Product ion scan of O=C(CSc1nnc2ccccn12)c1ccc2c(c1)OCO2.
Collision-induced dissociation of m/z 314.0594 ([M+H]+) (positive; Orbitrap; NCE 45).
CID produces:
Mz = np.array([93.0444,96.0440,120.0554,122.0356,135.0438,149.0232,150.0118,151.0196,152.0275,164.0275,164.0465,165.0003,192.0225,314.0604])
RelativeIntensity = np.array([7,22,23,4,100,6,51,52,9,12,14,4,8,11])
ion = ["","","C6H6N3+","","C8H7O2+","C8H5O3+","C6H4N3S+","C6H5N3S+","C6H6N3S+","C7H6N3S+","","C8H5O2S+","C8H6N3OS+","C15H12N3O3S+"]
